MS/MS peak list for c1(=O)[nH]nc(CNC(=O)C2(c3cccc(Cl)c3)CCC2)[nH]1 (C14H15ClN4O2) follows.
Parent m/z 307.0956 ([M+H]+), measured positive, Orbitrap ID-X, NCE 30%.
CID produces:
{"ions": [[165.047, 100, "C10H10Cl+"], [130.078, 7, "C10H10+"], [129.070, 6, "C10H9+"], [137.015, 3, "C8H6Cl+"], [115.061, 3, "C3H7N4O+"]]}
